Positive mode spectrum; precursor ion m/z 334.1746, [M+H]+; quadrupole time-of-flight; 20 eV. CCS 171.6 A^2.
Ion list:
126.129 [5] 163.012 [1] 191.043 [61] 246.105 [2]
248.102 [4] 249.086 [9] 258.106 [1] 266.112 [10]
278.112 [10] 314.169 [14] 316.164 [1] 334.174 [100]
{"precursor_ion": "C15H23F3N3O2+", "neutral_losses": "FH (hydrogen fluoride) to 314.169", "formula": "C15H22F3N3O2", "rdbe": "5", "groups": "amide, pyrazole, trifluoromethyl", "name": "4-[1-ethyl-3-(trifluoromethyl)-1H-pyrazole-4-carbonyl]-2-(propan-2-yl)-1,4-oxazepane", "smiles": "CCn1cc(C(=O)N2CCCOC(C(C)C)C2)c(C(F)(F)F)n1"}
